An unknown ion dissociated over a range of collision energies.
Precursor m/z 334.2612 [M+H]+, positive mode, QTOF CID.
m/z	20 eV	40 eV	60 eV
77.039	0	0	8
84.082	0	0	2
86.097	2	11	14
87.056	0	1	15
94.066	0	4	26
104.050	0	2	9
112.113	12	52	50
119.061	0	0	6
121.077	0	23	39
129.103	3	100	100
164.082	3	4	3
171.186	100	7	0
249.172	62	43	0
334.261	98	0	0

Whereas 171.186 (C10H23N2+) is the most intense fragment under gentle conditions, 129.103 (C6H13N2O+) prevails under harsh ones.
{"formula": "C18H31N5O", "smiles": "CCCN(CCN1CCCCC1)C(=O)NC1CCc2[nH]cnc2C1"}
